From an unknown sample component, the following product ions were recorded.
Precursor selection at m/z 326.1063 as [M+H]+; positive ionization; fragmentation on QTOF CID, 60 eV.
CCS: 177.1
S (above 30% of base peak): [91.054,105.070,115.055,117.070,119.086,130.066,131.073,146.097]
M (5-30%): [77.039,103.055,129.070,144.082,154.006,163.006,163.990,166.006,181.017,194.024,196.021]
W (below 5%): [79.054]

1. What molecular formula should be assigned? C18H16ClN3O
2. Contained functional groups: tertiary amine; benzene ring; pyrimidine; aryl chloride
3. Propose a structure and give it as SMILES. O=c1[nH]c(CN2CCc3ccccc3C2)nc2cc(Cl)ccc12
